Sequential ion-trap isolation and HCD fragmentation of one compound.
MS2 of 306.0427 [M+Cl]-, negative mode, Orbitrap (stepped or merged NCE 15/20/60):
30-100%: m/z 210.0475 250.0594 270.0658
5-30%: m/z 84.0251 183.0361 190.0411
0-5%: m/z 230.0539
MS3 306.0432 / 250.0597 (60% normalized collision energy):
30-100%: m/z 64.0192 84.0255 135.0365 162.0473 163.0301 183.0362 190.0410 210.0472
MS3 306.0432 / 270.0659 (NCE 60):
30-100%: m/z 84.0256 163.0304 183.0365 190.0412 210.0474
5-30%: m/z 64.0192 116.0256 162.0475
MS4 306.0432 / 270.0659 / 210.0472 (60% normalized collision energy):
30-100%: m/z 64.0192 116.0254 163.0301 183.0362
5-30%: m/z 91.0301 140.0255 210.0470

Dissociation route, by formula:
C12H9ClF4N3-, minus ClFH2 gives C12H7F3N3-
C12H9ClF4N3-, minus ClH gives C12H8F4N3-, minus F3H3 gives C12H5FN3-
Formula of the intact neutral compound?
C12H9F4N3
Deduced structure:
Fc1ccc2ncnc(NC3CC3C(F)(F)F)c2c1
